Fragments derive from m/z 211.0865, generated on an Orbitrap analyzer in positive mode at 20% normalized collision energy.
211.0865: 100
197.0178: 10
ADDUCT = [M+H-H2O]+
CANDIDATE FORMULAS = C13H12N2O2 (-0.4 ppm), C5H14ClFN6O (-1.7 ppm), C10H16ClF3 (+2.3 ppm); 7 CHNOPSFCl formulas within 5 ppm
FORMULA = C13H12N2O2
